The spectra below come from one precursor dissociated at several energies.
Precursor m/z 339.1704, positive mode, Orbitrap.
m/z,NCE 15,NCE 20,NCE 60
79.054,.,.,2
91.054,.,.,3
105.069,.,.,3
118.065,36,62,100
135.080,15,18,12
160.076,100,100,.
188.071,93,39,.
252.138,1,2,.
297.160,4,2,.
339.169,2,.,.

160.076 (C10H10NO+) dominates at low energy and 118.065 (C8H8N+) at high energy.
ADDUCT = [M+H]+
FRAGMENTS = 188.071 C11H10NO2+; 160.076 C10H10NO+; 135.080 C9H11O+; 118.065 C8H8N+
FORMULA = C20H22N2O3
SMILES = COc1cc(C)cc(CNC(=O)C2Cc3ccccc3N2C(C)=O)c1
